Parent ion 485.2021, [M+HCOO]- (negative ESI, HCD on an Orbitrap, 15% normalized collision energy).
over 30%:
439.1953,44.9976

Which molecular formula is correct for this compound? C21H27F3N4O3. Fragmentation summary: 439.1953 C21H26F3N4O3-. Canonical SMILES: COc1ccc(OC)c(-c2cc(C(=O)NCC3CCN(CC(F)(F)F)CC3)n(C)n2)c1.
